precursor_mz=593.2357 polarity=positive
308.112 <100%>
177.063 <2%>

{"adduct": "[2M+Na]+", "formula": "C14H15N5O2", "fragments": "308.112 C14H15N5NaO2+", "rdbe": "10", "instrument": "Bruker timsTOF Pro 2", "collision_energy": "60 eV", "ccs": "227.3"}
